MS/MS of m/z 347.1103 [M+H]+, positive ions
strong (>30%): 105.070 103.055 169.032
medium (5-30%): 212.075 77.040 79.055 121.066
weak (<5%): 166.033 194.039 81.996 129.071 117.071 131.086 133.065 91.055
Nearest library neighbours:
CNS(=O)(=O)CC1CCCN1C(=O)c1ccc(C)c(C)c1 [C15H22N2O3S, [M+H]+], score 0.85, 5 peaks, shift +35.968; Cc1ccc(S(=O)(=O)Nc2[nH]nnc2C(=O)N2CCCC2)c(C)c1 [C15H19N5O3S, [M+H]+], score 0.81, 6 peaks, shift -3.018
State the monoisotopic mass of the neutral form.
346.1021
Proposed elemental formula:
C14H22N2O4S2
If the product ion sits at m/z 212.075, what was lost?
C4H9NO2S
Give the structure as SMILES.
CC(NS(=O)(=O)CC1CC1)c1cccc(S(=O)(=O)N(C)C)c1
Which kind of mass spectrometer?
Bruker timsTOF Pro 2
Energy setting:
40 eV
